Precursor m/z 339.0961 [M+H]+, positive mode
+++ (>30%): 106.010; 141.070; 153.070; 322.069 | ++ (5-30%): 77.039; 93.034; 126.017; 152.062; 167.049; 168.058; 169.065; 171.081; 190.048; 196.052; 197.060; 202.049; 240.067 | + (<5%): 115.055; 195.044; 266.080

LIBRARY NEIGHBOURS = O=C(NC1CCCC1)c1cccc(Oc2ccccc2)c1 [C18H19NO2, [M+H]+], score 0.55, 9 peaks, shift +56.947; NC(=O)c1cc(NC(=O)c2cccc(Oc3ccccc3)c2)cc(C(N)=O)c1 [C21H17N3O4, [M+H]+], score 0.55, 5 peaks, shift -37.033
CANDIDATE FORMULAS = C16H13F3N2O3 (+2.9 ppm), C12H19ClF4O4 (-5.8 ppm), C9H19ClN8S2 (+7.6 ppm); 99 CHNOPSFCl formulas within 10 ppm
FORMULA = C16H13F3N2O3
PRECURSOR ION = C16H14F3N2O3+
GROUPS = amide, benzene ring, trifluoromethyl
SMILES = NC(=O)c1ccc(Oc2ccc(C(=O)NCC(F)(F)F)cc2)cc1
INSTRUMENT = Bruker timsTOF Pro 2
COLLISION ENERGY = 40 eV
CCS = 189.1
